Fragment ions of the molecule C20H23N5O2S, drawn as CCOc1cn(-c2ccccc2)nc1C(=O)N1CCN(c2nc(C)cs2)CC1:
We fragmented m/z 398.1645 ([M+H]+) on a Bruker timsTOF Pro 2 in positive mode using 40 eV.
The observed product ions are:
strong (>30%): 187.0506 [C10H7N2O2+] 187.0870 [C11H11N2O+] 197.0713 [C12H9N2O+] 215.0820 [C12H11N2O2+]
medium (5-30%): 104.0499 159.0921 [C10H11N2+] 160.0757
weak (<5%): 77.0391 [C6H5+] 106.0656 132.0811 142.0655
